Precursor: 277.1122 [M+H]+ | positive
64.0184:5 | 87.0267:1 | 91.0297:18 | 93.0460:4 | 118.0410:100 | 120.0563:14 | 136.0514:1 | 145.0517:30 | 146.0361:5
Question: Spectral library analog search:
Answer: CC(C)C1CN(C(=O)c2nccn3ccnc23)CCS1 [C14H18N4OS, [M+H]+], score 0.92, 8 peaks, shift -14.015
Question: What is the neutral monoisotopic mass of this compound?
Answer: 276.1045
Question: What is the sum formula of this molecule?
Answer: C13H16N4OS
Question: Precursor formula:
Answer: C13H17N4OS+
Question: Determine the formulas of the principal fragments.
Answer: 145.0517 C7H5N4+, 120.0563 C6H6N3+, 118.0410 C6H4N3+
Question: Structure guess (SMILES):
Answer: CC1SCCN(C(=O)c2nccn3ccnc23)C1C
Question: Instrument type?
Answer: Bruker timsTOF Pro 2
Question: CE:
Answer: 60 eV
Question: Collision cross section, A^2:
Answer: 163.2
